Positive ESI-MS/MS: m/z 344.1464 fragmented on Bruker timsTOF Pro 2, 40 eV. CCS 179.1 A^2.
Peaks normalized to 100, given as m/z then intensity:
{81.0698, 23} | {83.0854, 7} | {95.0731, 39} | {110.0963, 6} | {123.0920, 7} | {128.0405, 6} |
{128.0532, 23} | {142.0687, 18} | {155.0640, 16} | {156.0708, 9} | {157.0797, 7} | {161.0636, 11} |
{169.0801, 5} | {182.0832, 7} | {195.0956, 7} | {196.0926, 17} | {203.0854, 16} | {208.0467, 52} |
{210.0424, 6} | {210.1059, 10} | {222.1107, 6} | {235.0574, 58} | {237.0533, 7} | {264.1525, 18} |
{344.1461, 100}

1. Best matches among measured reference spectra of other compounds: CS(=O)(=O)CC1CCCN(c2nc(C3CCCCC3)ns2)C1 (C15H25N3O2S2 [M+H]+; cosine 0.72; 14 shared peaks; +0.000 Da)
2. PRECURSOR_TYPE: [M+H]+
3. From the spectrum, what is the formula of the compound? C15H25N3O2S2
4. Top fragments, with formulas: 264.1525 C14H22N3S+; 210.1059 C10H16N3S+; 161.0636 C7H13O2S+; 156.0708 C7H12N2S+; 155.0640 C7H11N2S+; 128.0532 C6H10NS+; 95.0731 C6H9N+; 81.0698 C6H9+
5. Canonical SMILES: CS(=O)(=O)CC1CCN(c2nc(C3CCCCC3)ns2)CC1
